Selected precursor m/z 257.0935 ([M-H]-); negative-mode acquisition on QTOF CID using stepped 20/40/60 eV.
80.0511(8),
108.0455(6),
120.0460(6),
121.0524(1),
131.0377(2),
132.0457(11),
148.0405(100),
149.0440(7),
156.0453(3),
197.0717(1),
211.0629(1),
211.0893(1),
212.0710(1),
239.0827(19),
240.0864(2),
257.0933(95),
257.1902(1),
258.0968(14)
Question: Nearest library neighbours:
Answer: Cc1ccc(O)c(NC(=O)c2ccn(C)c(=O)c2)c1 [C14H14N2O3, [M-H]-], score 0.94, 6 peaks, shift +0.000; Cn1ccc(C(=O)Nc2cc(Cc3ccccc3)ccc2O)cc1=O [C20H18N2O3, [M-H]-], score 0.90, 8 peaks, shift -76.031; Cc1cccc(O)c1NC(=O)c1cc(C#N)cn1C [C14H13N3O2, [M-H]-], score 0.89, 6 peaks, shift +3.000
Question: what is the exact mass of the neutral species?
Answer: 258.1004
Question: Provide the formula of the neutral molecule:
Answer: C14H14N2O3
Question: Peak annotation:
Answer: 239.0827 C14H11N2O2-; 148.0405 C8H6NO2-; 132.0457 C8H6NO-; 108.0455 C6H6NO-; 80.0511 C5H6N-
Question: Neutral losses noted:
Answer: H2O (water) to 239.0827
Question: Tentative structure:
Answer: O=c1cc(C(=O)Nc2cccc(C)c2O)ccn1C
Question: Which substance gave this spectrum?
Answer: N-(2-hydroxy-3-methylphenyl)-1-methyl-2-oxo-1,2-dihydropyridine-4-carboxamide
